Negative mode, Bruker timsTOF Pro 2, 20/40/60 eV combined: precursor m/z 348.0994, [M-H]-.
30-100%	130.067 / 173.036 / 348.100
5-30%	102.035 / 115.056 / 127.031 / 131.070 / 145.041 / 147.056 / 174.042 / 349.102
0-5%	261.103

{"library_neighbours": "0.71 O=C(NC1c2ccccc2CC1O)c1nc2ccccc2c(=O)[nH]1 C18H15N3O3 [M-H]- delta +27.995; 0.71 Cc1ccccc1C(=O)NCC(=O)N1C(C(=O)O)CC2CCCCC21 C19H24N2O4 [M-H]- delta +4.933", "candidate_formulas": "C19H15N3O4 (+1.2 ppm), C17H17F2N3OS (+1.8 ppm), C8H21Cl2N7O4 (+9.9 ppm); 88 CHNOPSFCl formulas within 10 ppm", "formula": "C19H15N3O4", "fragments": "173.036 C9H5N2O2-; 145.041 C8H5N2O-; 130.067 C9H8N-; 127.031 C8H3N2-; 115.056 C9H7-", "smiles": "O=C(NC1(C(=O)O)Cc2ccccc2C1)c1n[nH]c(=O)c2ccccc12"}
